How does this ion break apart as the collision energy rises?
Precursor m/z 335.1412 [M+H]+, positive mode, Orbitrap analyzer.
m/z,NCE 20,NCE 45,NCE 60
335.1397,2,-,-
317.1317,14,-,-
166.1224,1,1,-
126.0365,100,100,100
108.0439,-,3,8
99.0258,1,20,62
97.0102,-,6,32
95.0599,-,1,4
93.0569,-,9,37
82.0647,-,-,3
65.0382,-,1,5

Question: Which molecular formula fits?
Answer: C17H22N2O3S
Question: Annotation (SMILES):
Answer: CCCCOc1ccc(NC(=O)NCC(O)c2cccs2)cc1
